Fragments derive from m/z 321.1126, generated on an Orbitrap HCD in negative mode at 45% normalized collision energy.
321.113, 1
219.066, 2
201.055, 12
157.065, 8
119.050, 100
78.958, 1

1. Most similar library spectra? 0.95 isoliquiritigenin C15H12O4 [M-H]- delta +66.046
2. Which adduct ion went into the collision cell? [M-H]-
3. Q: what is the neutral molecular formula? C20H18O4
4. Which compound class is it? Phenylpropanoids and polyketides / Linear 1,3-diarylpropanoids
5. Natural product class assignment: Shikimates and Phenylpropanoids / Flavonoids / Chalcones
6. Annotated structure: CC1(C)C=Cc2c(ccc(C(=O)C=Cc3ccc(O)cc3)c2O)O1
7. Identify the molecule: Isobavachromene
8. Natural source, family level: Moraceae
